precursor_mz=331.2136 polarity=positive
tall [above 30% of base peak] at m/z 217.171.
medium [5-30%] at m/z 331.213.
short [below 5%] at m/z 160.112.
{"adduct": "[M+H]+", "neutral_mass": "330.2056", "candidate_formulas": "C18H26N4O2 (+2.3 ppm), C17H30O6 (+6.3 ppm), C11H23FN10O (+6.9 ppm), C15H30N4O2S (-7.9 ppm), C16H25F3N4 (+9.7 ppm); 20 CHNOPSFCl formulas within 10 ppm", "formula": "C18H26N4O2", "groups": "methoxy, tertiary amine, benzene ring, piperazine", "smiles": "C(OC)c1noc(C(C)N2CCN(CCc3ccccc3)CC2)n1", "instrument": "Bruker timsTOF Pro 2", "collision_energy": "20 eV", "ccs": "177.7"}
